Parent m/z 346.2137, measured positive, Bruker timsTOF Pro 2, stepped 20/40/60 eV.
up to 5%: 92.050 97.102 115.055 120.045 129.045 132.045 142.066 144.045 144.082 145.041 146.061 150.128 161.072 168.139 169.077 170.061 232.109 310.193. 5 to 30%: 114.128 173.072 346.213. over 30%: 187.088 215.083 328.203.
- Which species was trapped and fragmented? [M+H]+
- Which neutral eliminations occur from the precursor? H2O (water) to 328.203
- Which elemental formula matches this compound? C19H27N3O3
- Structural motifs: amide; alcohol; benzene ring; pyrimidine
- Connectivity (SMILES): CCC(C)C(C)(O)CNC(=O)CCCc1nc2ccccc2c(=O)[nH]1
